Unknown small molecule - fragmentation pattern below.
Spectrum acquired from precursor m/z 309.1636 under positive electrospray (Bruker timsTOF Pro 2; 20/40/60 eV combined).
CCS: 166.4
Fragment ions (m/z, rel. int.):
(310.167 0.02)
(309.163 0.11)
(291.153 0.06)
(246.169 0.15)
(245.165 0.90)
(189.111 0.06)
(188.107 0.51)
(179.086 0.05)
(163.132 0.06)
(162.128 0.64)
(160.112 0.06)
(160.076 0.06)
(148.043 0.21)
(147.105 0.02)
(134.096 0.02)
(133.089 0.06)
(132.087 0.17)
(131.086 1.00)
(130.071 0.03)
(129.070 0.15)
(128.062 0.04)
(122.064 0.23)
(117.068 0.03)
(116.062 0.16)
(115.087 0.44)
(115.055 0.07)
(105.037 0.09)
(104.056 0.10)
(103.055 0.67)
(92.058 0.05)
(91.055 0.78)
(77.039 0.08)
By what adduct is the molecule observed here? [M+H]+
Candidate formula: C16H24N2O2S
Report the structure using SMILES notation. CC(CS(C)=O)NC(=O)N(C)CC1(c2ccccc2)CC1
